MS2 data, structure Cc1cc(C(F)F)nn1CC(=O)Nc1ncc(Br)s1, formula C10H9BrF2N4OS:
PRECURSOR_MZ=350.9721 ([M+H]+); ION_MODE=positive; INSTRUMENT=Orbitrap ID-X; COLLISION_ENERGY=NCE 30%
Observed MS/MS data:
127.0665 [282] <C6H8FN2+>; 145.0571 [298] <C6H7F2N2+>; 153.0458 [463] <C7H6FN2O+>; 173.0521 [1000] <C7H7F2N2O+>; 178.9273 [840] <C3H4BrN2S+>
218.9221 [337] <C5H4BrN2OS+>; 310.9595 [174] <C10H8BrN4OS+>; 330.9655 [165] <C10H9BrFN4OS+>
